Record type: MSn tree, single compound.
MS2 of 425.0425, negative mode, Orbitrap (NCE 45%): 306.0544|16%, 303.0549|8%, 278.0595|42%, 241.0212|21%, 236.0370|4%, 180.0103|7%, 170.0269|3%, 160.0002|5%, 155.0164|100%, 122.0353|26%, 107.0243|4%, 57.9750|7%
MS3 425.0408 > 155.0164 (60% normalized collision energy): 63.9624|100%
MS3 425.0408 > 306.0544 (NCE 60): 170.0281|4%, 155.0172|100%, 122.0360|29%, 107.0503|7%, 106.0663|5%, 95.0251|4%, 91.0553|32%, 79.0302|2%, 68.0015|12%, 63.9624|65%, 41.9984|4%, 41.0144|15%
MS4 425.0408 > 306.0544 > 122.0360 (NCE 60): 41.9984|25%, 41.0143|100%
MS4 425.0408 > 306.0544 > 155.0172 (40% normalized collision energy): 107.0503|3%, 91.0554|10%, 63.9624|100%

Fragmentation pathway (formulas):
C16H17N4O4S3- -(C9H10N4O2S2)-> C7H7O2S-
Adduct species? [M-H]-. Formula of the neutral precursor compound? C16H18N4O4S3. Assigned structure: S(CC)c1nnc(NC(=O)C2CCC(=O)N2S(=O)(=O)c2ccc(C)cc2)s1. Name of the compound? N-[5-(ETHYLSULFANYL)-1,3,4-THIADIAZOL-2-YL]-1-(4-METHYLBENZENESULFONYL)-5-OXOPYRROLIDINE-2-CARBOXAMIDE.
